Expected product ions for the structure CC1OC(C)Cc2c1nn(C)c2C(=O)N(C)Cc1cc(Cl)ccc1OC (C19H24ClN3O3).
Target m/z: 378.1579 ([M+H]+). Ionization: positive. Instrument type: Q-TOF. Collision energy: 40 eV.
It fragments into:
(91.0546, 5), (121.0767, 3), (125.0160, 38), (127.0318, 12), (149.0718, 6), (155.0266, 100), (222.1244, 5), (378.1576, 4)
